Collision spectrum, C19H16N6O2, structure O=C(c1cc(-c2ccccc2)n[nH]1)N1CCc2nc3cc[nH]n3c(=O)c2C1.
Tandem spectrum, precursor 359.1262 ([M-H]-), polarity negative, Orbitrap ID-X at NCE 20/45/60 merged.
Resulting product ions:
359.1250/1.00 [C19H15N6O2-],186.0668/0.67 [C10H8N3O-],41.9981/0.39 [CNO-],160.0511/0.37 [C8H6N3O-],143.0610/0.24 [C9H7N2-],189.0777/0.09 [C9H9N4O-],162.0667/0.05 [C8H8N3O-],198.0669/0.02 [C11H8N3O-]
